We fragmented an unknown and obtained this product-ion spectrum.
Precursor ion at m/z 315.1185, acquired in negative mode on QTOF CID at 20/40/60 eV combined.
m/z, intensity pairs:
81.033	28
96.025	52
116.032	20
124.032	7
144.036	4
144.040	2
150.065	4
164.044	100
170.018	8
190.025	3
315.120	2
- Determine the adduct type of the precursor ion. [M-H]-
- Monoisotopic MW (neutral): 316.1259
- Which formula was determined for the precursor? C12H14F3N6O-
- Major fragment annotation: 170.018 C6H2F2N3O-, 164.044 C5H5F3N3-, 116.032 C5H4F2N-
- formula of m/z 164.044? C5H5F3N3-
- Which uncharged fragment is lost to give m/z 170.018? C6H12FN3
- What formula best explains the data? C12H15F3N6O
- Rings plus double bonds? 7
- Present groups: urea; pyrazole; trifluoromethyl
- Can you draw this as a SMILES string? Cc1nn(C)c(C)c1NC(=O)Nc1ccn(CC(F)(F)F)n1
- Compound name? 1-[1-(2,2,2-trifluoroethyl)-1H-pyrazol-3-yl]-3-(1,3,5-trimethyl-1H-pyrazol-4-yl)urea
